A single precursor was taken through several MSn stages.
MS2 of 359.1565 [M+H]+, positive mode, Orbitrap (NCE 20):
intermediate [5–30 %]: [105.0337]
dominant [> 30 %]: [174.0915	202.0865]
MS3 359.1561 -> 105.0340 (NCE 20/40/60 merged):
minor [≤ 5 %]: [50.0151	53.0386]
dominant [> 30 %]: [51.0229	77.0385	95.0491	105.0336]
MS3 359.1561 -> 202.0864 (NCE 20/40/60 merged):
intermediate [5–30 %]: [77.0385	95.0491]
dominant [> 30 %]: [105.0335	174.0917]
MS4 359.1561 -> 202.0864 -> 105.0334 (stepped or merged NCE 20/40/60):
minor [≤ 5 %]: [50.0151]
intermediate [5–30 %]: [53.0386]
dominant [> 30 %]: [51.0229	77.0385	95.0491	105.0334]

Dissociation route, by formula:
C20H21F2N2O2+ -(C13H16F2N2O)-> C7H5O+
C20H21F2N2O2+ -(C8H9F2N)-> C12H12NO2+ -(C5H7NO)-> C7H5O+
Which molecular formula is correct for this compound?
C20H20F2N2O2
Annotation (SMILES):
O=C(NCCc1c(F)cccc1F)C1CCCN1C(=O)c1ccccc1
